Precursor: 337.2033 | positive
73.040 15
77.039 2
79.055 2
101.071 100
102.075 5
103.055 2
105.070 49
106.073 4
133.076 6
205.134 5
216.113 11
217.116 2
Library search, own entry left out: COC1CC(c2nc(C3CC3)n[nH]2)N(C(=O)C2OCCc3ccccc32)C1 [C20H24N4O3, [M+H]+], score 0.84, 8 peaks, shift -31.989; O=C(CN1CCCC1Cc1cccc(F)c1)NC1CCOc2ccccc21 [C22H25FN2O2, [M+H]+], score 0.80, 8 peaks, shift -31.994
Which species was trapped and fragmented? [M+H]+
Monoisotopic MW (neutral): 336.1950
MolecularFormula: C20H24N4O
The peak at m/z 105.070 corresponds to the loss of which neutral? C12H16N4O
functional_groups: urea; benzene ring; imidazole
Structure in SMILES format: Cc1nc2ccccc2n1CCCNC(=O)NC(C)c1ccccc1
MS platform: Bruker timsTOF Pro 2
Which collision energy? 40 eV
CCS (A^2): 172.2
